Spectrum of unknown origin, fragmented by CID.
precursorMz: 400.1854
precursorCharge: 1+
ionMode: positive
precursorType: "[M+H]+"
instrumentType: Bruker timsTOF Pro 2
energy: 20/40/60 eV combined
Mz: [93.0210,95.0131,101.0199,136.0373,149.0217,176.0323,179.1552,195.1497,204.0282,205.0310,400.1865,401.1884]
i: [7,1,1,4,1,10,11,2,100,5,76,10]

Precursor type [M+H]+; M(neutral) = 400.1854 - 1.0073 = 399.1781 Da.
Exam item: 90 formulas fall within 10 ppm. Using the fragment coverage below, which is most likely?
C16H25F4N3O4 0.0 ppm, 93%
C14H22FN9O4 +0.6 ppm, 93%
C15H26N7O4P -0.7 ppm, 93%
C19H24F3N3O3 +2.9 ppm, 93%
Peak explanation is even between C19H24F3N3O3 and C16H25F4N3O4. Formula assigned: C19H24F3N3O3 (+2.9 ppm, RDBE 8).
My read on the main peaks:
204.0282 C8H5F3NO2+, loss of C11H20N2O
176.0323 C7H5F3NO+, loss of C12H20N2O2
93.0210 C5H3NO+, loss of C14H22F3N2O2
Substructure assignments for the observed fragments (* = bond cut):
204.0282 *C(=O)c1ccc(OCC(F)(F)F)nc1
176.0323 *c1ccc(OCC(F)(F)F)nc1
93.0210 *Oc1ccc(*)cn1
Compound: C(C1CCN(C(=O)c2ccc(OCC(F)(F)F)nc2)CC1)N1CCCCC1=O; Formula: C19H24F3N3O3
